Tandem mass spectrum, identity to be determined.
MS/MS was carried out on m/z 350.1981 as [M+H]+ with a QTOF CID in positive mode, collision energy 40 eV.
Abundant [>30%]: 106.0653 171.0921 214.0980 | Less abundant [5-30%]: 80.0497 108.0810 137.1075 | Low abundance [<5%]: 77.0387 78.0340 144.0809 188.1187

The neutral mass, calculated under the [M+H]+ assumption, is 350.1981 - 1.0073 = 349.1908 Da.
30 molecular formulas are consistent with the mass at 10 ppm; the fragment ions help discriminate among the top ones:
C20H23N5O +1.6 ppm, 100%
C17H24FN5O2 -1.7 ppm, 100%
C18H28N3O2P -3.1 ppm, 100%
C19H28ClN3O -3.6 ppm, 86%
C17H27N5OS -8.0 ppm, 100%
Result: C20H23N5O (+1.6 ppm, RDBE 12). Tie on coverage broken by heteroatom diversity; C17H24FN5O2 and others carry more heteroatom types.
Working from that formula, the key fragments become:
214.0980 C12H12N3O+, loss of C8H12N2
171.0921 C11H11N2+, loss of C9H13N3O
137.1075 C8H13N2+, loss of C12H11N3O
108.0810 C7H10N+, loss of C13H14N4O
106.0653 C7H8N+, loss of C13H16N4O
Fragment-to-structure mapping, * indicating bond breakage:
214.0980 *C(=O)NCCc1ccn(-c2ccccc2)n1
171.0921 *CCc1ccn(-c2ccccc2)n1
137.1075 *N(C)C(C)c1cccnc1
108.0810 *C(C)c1cccnc1
Structure: CC(c1cccnc1)N(C)C(=O)NCCc1ccn(-c2ccccc2)n1 (C20H23N5O).
